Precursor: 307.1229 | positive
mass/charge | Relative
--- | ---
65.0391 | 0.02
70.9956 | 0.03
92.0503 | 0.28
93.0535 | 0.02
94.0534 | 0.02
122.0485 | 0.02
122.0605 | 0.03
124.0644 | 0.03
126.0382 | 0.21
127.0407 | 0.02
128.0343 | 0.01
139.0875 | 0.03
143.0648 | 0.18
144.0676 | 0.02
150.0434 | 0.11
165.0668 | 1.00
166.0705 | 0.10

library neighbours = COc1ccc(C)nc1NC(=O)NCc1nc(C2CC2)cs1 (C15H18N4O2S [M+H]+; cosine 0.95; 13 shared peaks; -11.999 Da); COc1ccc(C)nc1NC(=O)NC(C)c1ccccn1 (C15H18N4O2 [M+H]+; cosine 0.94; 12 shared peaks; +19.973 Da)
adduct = [M+H]+
formula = C14H18N4O2S
fragments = 165.0668 C8H9N2O2+; 150.0434 C7H6N2O2+; 143.0648 C6H11N2S+; 126.0382 C6H8NS+; 92.0503 C6H6N+
smiles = CCc1nc(CNC(=O)Nc2nc(C)ccc2OC)cs1
name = 3-[(2-ethyl-1,3-thiazol-4-yl)methyl]-1-(3-methoxy-6-methylpyridin-2-yl)urea
instrument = Bruker timsTOF Pro 2
collision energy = stepped 20/40/60 eV
ccs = 168.7
